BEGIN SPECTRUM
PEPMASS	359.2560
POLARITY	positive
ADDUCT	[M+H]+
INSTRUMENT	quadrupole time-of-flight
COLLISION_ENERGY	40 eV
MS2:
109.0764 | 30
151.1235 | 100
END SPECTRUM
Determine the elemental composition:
C19H30N6O
Annotation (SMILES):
C(c1c(C)nn(CCC)c1C)N1CC(OC)CC1c1nnc2n1CCC2
